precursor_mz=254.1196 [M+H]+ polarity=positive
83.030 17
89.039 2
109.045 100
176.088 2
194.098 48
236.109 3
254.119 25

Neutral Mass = 253.1114
Formula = C13H16FNO3
Diagnostic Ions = 109.045 = fluorobenzyl
Groups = ester, alcohol, methoxy, tertiary amine, benzene ring, pyrrolidine, aryl fluoride
Smiles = COC(=O)C1CC(O)CN1Cc1cccc(F)c1
Instrument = Bruker timsTOF Pro 2
Collision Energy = stepped 20/40/60 eV
Ccs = 153.8
